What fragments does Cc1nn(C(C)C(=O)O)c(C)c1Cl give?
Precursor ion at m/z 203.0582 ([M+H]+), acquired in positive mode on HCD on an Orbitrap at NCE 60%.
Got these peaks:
mz,intensity
42.034,31
53.038,40
68.049,25
80.049,100
81.057,49
121.076,26
122.084,29
157.053,82
